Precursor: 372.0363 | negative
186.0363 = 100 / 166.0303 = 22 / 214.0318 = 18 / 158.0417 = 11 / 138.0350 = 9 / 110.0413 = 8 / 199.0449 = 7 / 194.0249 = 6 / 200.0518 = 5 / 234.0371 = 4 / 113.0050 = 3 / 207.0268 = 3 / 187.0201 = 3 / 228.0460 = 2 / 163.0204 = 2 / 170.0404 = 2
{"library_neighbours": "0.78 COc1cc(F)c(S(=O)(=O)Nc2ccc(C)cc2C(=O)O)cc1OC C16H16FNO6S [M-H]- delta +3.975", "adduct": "[M-H]-", "candidate_formulas": "C15H13F2NO6S (+1.1 ppm), C10H14ClF2N5O4S (+3.4 ppm), C11H13ClN7O4P (-5.2 ppm), C11H15ClF2N3O5P (+8.0 ppm), C16H9ClF5N3 (+8.2 ppm); 159 CHNOPSFCl formulas within 10 ppm", "formula": "C15H13F2NO6S", "fragments": "110.0413 C6H5FN-", "rdbe": "9", "smiles": "COc1cc(F)c(S(=O)(=O)Nc2ccc(F)cc2C(=O)O)cc1OC", "name": "5-fluoro-2-(2-fluoro-4,5-dimethoxybenzenesulfonamido)benzoic acid", "instrument": "Bruker timsTOF Pro 2", "collision_energy": "60 eV", "ccs": "173.8"}
